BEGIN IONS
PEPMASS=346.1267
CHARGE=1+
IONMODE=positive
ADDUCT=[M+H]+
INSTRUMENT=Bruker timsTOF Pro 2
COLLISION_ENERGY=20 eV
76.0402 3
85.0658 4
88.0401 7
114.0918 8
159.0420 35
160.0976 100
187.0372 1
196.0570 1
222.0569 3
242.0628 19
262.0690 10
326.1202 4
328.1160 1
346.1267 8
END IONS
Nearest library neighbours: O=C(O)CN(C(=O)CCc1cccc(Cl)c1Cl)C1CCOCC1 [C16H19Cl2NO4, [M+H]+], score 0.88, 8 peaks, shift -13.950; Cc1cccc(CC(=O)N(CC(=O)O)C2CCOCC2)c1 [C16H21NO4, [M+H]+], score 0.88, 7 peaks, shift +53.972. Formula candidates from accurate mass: C13H28ClNO3S2 (-1.4 ppm), C11H24NO9P (+1.6 ppm), C16H18F3NO4 (+1.8 ppm), C15H16FN7S (+6.5 ppm); 68 CHNOPSFCl formulas within 10 ppm. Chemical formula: C16H18F3NO4. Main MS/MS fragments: 262.0690 C11H11F3NO3+; 242.0628 C11H10F2NO3+; 160.0976 C7H14NO3+; 159.0420 C8H6F3+; 114.0918 C6H12NO+. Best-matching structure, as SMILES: O=C(O)CN(C(=O)Cc1ccccc1C(F)(F)F)C1CCOCC1. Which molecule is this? 2-[N-(oxan-4-yl)-2-[2-(trifluoromethyl)phenyl]acetamido]acetic acid.
